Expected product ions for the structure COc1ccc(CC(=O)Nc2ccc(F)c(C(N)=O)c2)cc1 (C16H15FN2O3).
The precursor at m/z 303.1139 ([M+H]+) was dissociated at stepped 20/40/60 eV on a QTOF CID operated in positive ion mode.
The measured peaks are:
abundant (above 30% of base peak):
121.065 [C8H9O+] 286.088 [C16H13FNO3+]
less abundant (5-30%):
77.039 [C6H5+] 78.046 [C6H6+] 83.029 91.055 [C7H7+] 110.041 [C6H5FN+] 112.056 [C6H7FN+] 138.035 [C7H5FNO+] 155.062 [C7H8FN2O+] 303.114 [C16H16FN2O3+]
low abundance (below 5%):
92.053
